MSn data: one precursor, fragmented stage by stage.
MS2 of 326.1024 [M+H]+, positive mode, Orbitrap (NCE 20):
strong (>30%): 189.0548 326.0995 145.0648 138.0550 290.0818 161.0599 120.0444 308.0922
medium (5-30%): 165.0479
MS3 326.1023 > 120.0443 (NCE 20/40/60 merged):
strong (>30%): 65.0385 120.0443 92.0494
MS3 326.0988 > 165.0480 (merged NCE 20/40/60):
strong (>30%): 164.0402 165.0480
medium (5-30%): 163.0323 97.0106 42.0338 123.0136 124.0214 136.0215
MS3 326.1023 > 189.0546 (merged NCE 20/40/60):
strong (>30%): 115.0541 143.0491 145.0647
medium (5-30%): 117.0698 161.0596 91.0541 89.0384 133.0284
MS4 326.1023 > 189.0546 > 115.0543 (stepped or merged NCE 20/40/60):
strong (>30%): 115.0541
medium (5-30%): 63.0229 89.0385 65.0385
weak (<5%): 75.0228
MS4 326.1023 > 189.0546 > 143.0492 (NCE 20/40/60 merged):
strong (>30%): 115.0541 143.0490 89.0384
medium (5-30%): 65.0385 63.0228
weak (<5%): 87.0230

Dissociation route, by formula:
C18H16NO5+ -(C11H10O4)-> C7H6NO+
C18H16NO5+ -(C7H7NO2)-> C11H9O3+ -(C2H2O3)-> C9H7+
C18H16NO5+ -(C7H7NO2)-> C11H9O3+ -(CH2O2)-> C10H7O+
{"formula": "C18H15NO5", "smiles": "CC1(C(=O)Nc2ccccc2C(=O)O)Cc2ccccc2C(=O)O1"}
